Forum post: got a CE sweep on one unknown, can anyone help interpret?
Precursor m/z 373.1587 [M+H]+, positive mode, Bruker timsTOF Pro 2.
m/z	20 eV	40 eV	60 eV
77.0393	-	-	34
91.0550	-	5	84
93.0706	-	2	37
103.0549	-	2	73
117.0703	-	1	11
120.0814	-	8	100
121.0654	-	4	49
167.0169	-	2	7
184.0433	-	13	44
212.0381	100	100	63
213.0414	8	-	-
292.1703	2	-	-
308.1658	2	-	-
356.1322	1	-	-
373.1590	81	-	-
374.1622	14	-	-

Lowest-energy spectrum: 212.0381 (C9H10NO3S+) on top. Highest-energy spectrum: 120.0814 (C8H10N+) on top.
{"fragments": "212.0381 C9H10NO3S+; 184.0433 C8H10NO2S+; 120.0814 C8H10N+; 117.0703 C9H9+; 103.0549 C8H7+; 93.0706 C7H9+; 91.0550 C7H7+; 77.0393 C6H5+", "formula": "C20H24N2O3S", "smiles": "Cc1cc(S(N)(=O)=O)cc(C(=O)N2CCCCC2c2ccccc2)c1C"}
